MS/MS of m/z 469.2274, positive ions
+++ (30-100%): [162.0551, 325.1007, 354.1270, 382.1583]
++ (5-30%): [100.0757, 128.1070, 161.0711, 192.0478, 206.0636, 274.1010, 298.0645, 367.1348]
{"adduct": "[M+H]+", "neutral_mass": "468.2195", "formula": "C25H32N4O3S", "smiles": "COc1ccc(-n2c(NCCCN3CCOCC3)nc3sc4c(c3c2=O)CCCCC4)cc1", "instrument": "Orbitrap ID-X", "collision_energy": "NCE 60"}
